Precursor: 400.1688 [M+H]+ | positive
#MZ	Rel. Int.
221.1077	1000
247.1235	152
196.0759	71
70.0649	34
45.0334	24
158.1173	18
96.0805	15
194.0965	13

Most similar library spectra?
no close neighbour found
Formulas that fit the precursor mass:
C21H25N3O3S (-0.3 ppm), C17H29F3NO2PS (+1.6 ppm), C16H26ClN7OS (+1.8 ppm), C15H31Cl2N5OS (-2.8 ppm), C16H25F4N3O2S (+2.9 ppm); 56 CHNOPSFCl formulas within 5 ppm
From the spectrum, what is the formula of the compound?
C21H25N3O3S
Exercise: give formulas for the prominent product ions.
247.1235 C17H15N2+, 221.1077 C15H13N2+, 70.0649 C4H8N+
What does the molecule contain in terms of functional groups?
alcohol, tertiary amine, benzene ring, piperazine
Annotation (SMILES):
[O-][S+]1c2ccccc2N=C(N2CCN(CCOCCO)CC2)c2ccccc21
So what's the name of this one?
Quetiapine Sulfoxide
MS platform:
Orbitrap ID-X
Which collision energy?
NCE 60
